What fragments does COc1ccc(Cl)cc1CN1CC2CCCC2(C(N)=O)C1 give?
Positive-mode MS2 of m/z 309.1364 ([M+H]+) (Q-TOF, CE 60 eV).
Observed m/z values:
    89.0391: 22 C7H5+
    91.0545: 5 C7H7+
    99.0004: 14 C5H4Cl+
    125.0160: 100 C7H6Cl+
    155.0267: 5 C8H8ClO+
Ion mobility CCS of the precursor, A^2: 170.2
